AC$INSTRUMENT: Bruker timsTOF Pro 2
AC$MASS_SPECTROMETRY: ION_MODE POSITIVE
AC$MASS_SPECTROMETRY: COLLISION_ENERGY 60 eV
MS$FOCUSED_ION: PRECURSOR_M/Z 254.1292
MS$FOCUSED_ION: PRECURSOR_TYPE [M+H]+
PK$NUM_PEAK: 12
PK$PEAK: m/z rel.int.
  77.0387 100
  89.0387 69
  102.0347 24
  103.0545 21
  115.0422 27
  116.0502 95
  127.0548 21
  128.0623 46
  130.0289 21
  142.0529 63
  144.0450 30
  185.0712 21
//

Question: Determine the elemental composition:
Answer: C15H15N3O
Question: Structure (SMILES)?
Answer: C#CCN(C)C(=O)c1cn(C)nc1-c1ccccc1
